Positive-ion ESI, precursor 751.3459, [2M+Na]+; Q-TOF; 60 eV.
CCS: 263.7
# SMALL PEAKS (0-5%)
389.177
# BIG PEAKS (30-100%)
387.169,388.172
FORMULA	C22H24N2O3
SMILES	O=C(Nc1ccccc1)C1CCN(C(=O)Cc2ccc3c(c2)CCO3)CC1
